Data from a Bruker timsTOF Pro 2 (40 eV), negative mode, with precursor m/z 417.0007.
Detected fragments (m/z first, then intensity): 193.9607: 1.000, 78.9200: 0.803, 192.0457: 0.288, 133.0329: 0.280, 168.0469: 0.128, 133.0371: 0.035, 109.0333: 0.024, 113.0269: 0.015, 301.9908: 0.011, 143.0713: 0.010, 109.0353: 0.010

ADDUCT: [M-H]-
NEUTRAL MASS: 418.0077
FORMULA: C17H12BrFN4O3
RDBE: 13
SMILES: c1cccc(Br)c1-n1cc(C(=O)Nc2ccc(F)c(C(=O)OC)c2)nn1
